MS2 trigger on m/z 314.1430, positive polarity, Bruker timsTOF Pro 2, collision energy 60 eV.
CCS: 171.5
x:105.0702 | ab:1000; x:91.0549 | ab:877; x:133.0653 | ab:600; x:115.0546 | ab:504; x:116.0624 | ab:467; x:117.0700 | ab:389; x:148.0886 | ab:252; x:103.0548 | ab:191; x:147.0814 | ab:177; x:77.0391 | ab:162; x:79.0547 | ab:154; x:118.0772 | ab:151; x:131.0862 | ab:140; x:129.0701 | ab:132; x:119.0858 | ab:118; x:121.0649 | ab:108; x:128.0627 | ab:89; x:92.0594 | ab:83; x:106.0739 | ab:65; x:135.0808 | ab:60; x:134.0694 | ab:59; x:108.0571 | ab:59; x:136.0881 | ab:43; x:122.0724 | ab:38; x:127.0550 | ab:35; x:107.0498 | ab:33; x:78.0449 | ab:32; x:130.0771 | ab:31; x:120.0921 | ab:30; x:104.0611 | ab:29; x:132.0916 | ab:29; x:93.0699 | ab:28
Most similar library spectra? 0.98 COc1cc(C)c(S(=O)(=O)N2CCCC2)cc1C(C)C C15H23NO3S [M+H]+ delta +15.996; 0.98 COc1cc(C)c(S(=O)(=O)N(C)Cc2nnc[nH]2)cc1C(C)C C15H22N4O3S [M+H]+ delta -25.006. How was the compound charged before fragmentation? [M+H]+. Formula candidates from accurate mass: C15H23NO4S (+3.0 ppm), C18H20ClN3 (+3.7 ppm), C10H24ClN5O2S (+5.7 ppm), C12H21F2NO6 (+6.5 ppm); 30 CHNOPSFCl formulas within 10 ppm. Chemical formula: C15H23NO4S. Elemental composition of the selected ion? C15H24NO4S+. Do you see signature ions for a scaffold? 91.0549 = benzyl/tropylium; 77.0391 = phenyl. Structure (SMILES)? C1CN(S(=O)(=O)c2cc(C(C)C)c(OC)cc2C)CCO1.
